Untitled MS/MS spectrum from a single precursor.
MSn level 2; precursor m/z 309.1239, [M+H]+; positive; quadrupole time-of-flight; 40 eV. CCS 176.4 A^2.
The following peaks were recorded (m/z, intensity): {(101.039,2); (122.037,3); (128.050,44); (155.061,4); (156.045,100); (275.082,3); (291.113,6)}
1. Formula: C18H16N2O3
2. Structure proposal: COc1ccc(NC(=O)c2cccc3cccnc23)cc1OC
